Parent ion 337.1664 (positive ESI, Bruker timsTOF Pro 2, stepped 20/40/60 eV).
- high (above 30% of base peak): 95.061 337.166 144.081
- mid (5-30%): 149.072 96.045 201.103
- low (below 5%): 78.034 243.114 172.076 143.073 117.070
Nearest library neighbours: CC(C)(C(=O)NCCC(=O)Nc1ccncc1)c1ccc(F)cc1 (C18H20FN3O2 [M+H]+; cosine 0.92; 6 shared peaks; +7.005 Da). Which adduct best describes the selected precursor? [M+H]+. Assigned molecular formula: C19H20N4O2. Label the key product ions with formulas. 243.114 C14H15N2O2+, 201.103 C12H13N2O+, 149.072 C8H9N2O+, 144.081 C10H10N+, 96.045 C5H6NO+, 95.061 C5H7N2+, 78.034 C5H4N+. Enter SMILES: Cc1cn(CC(=O)NCCC(=O)Nc2ccncc2)c2ccccc12.
